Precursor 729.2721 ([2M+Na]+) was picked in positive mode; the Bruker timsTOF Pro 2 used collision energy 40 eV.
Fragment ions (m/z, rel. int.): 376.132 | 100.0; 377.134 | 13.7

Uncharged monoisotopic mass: 353.1409
Which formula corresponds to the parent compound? C16H23N3O4S
Sum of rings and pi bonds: 7
